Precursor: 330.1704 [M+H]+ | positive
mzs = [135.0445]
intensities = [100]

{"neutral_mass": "329.1627", "candidate_formulas": "C19H23NO4 (+1.3 ppm), C17H25F2NOS (+1.9 ppm), C20H19N5 (-2.8 ppm); 17 CHNOPSFCl formulas within 5 ppm", "formula": "C19H23NO4", "smiles": "c1(CNC(CC)CO)ccc(OCc2ccc3c(c2)OCO3)cc1", "instrument": "Orbitrap ID-X", "collision_energy": "NCE 20"}
